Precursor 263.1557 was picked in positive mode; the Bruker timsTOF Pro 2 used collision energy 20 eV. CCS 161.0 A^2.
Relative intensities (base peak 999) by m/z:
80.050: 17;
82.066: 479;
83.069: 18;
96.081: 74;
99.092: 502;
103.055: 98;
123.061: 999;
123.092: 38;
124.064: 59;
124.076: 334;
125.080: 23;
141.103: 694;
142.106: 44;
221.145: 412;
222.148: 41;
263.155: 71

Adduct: [M+H]+
Precursor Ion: C15H20FN2O+
Fragments: 221.145 C13H18FN2+; 141.103 C7H13N2O+; 124.076 C7H10NO+; 123.061 C8H8F+; 103.055 C8H7+; 99.092 C5H11N2+; 96.081 C6H10N+; 82.066 C5H8N+
Formula: C15H19FN2O
Groups: lactam, secondary amine, benzene ring, aryl fluoride
Smiles: CC(NC1CC(=O)N(C2CC2)C1)c1cccc(F)c1
